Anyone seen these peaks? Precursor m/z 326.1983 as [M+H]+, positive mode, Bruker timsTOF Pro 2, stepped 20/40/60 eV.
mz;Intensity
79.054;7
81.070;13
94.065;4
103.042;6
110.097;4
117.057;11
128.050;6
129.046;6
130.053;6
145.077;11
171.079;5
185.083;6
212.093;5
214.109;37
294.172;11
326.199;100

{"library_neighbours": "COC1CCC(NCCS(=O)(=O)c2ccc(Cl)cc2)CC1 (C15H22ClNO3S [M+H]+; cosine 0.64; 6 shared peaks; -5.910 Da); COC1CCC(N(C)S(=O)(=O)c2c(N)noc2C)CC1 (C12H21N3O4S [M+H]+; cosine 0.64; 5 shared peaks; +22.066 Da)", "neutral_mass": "325.1903", "formula": "C18H23N5O", "groups": "methoxy, benzene ring", "smiles": "COC1CCC(N(C)c2nn3c(C)nnc3c3ccccc23)CC1"}
